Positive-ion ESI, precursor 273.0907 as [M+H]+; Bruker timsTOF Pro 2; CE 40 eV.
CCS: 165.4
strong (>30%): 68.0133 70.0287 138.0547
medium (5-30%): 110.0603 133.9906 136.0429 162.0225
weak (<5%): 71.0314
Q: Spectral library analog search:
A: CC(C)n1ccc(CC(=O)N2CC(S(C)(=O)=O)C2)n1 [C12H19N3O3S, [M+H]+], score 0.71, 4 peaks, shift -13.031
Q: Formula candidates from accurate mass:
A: C11H16N2O4S (+1.3 ppm), C8H14F2N2O6 (+5.3 ppm), C10H21ClO4S (-5.5 ppm), C7H15F2N4O3P (-5.7 ppm), C13H14F2O4 (-9.5 ppm); 39 CHNOPSFCl formulas within 10 ppm
Q: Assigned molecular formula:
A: C11H16N2O4S
Q: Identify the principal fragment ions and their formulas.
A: 162.0225 C5H8NO3S+; 138.0547 C7H8NO2+; 136.0429 C4H10NO2S+; 133.9906 C3H4NO3S+; 110.0603 C6H8NO+; 70.0287 C3H4NO+; 68.0133 C3H2NO+
Q: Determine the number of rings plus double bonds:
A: 5
Q: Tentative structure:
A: CC(C)c1cc(C(=O)N2CCS(=O)(=O)CC2)on1
